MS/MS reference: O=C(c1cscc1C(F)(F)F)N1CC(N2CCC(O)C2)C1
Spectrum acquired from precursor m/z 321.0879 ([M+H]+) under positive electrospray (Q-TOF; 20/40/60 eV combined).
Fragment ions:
#m/z|相対強度|帰属
126.0920|100|C7H12NO+
178.9780|96|C6H2F3OS+
321.0885|84|C13H16F3N2O2S+
108.0814|32|
150.9830|24|C5H2F3S+
100.0763|21|C5H10NO+
135.9859|13|
278.0463|9|C11H11F3NO2S+
187.9985|8|
142.1108|6|C7H14N2O+
80.0504|5|
144.1027|4|
70.0661|4|C4H8N+
93.0578|3|C6H7N+
82.0660|3|C5H8N+
236.0358|3|C9H9F3NOS+
96.0813|3|C6H10N+
234.0200|3|C9H7F3NOS+
301.0827|2|C13H15F2N2O2S+
86.9707|2|
